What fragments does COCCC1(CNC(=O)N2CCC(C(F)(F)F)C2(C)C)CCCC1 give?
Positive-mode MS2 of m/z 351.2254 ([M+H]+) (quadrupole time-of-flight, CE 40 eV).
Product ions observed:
ProductMz = 319.1989; 194.0792; 168.1000; 152.0687; 132.0623; 131.0670; 111.0605; 109.1012
Height = 4; 6; 5; 100; 7; 4; 3; 4
label = C16H26F3N2O+; C8H11F3NO+; C7H13F3N+; C6H9F3N+; C6H8F2N+; C7H9F2+; C7H8F+; C8H13+
